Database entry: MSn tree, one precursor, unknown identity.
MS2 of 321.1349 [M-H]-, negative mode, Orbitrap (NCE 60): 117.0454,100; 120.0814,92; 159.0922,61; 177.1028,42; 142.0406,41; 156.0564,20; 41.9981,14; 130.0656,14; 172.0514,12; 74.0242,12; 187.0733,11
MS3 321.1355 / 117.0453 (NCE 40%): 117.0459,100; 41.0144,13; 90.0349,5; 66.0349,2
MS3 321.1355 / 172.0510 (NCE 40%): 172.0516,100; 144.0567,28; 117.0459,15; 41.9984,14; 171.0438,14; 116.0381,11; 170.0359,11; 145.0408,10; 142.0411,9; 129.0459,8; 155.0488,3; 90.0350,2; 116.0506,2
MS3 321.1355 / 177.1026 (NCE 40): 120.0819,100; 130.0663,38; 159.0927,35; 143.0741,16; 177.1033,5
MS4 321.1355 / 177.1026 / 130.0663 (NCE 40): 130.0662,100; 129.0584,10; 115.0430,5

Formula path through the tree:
C18H17N4O2-, minus C11H12N2O2 gives C7H5N2-
C18H17N4O2-, minus C9H11NO gives C9H6N3O-
C18H17N4O2-, minus C8H4N2O gives C10H13N2O-, minus CH5NO gives C9H8N-
Formula: C18H18N4O2
Smiles: Cc1cccc(C)c1NC(=O)CNC(=O)c1ccc2[nH]ncc2c1
Name: N-(2,6-dimethylphenyl)-2-[(1H-indazol-5-yl)formamido]acetamide
